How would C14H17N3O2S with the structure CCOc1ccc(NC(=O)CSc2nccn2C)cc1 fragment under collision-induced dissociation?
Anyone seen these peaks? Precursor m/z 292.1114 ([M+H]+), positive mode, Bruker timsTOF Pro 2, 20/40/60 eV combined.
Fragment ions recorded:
High (above 30% of base peak): 155.0280	127.0329. Mid (5-30%): 292.1118	113.0169	122.0605	95.0606	83.0603	82.0525	274.1014	133.0526	77.0385	157.0243.
Ion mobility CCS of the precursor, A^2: 169.9
